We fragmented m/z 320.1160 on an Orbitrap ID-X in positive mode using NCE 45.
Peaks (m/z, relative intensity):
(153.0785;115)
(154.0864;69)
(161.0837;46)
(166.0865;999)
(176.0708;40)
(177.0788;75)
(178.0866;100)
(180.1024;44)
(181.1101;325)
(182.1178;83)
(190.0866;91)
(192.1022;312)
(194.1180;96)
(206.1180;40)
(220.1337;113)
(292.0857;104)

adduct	[M+H]+
neutral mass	319.1090
fragments	292.0857 C11H18NO6S+, 220.1337 C13H18NO2+, 194.1180 C11H16NO2+, 192.1022 C11H14NO2+, 181.1101 C10H15NO2+, 178.0866 C10H12NO2+, 166.0865 C9H12NO2+, 153.0785 C8H11NO2+
formula	C13H21NO6S
class	Methoxybenzenes
groups	alcohol; methoxy; aniline nitrogen; sulfonic acid; benzene ring
name	DAOS
smiles	O=S(=O)(O)CC(O)CN(CC)c1cc(OC)cc(OC)c1
